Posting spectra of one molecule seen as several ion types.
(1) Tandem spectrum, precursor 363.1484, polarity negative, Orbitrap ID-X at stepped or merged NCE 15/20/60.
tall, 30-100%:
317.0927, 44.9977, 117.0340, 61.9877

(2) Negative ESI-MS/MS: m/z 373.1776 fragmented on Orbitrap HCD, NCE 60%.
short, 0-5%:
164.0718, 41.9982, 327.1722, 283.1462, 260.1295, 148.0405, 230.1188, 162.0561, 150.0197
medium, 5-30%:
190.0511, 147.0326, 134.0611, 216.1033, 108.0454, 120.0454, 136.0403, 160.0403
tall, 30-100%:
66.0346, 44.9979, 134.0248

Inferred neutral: 328.1790 from 363.1484 as [M+Cl]-, 328.1794 from 373.1776 as [M+HCOO]-
1. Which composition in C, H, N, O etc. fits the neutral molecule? C19H24N2O3
2. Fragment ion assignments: from the [M+Cl]- precursor, 117.0340 C8H5O-
3. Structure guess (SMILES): CC(C)CC(C(=O)Nc1ccc2c(c1)OCCCO2)n1cccc1
